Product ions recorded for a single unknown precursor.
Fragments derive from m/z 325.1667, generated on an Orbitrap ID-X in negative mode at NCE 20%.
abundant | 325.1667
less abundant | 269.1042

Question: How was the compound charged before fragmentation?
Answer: [M-H]-
Question: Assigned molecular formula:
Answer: C18H22N4O2
Question: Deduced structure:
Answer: CCC(=O)Nc1nn(CC(C)C)c2nc3ccc(OC)cc3cc12
